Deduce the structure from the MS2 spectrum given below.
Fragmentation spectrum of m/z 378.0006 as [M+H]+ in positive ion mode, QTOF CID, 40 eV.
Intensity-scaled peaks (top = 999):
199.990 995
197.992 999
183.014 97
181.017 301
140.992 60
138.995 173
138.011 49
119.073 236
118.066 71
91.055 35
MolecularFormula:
C16H13BrClN3O
In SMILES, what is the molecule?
Cc1ccc(NCc2nnc(-c3ccccc3Cl)o2)c(Br)c1
